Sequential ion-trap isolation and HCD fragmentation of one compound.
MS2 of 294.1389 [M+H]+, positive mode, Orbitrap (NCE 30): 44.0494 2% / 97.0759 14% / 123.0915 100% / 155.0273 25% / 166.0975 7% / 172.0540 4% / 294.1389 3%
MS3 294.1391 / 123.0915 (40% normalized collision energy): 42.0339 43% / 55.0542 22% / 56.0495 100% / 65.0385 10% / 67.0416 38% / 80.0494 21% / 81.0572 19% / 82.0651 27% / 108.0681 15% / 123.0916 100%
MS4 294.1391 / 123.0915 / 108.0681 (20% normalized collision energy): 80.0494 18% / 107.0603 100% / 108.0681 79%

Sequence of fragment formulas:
C13H20N5OS+, minus C6H9N3OS gives C7H11N2+, minus CH3 gives C6H8N2+
{"formula": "C13H19N5OS", "smiles": "c1nn(C)c(C)c1C(C)NC(=O)NCc1cnc(C)s1"}
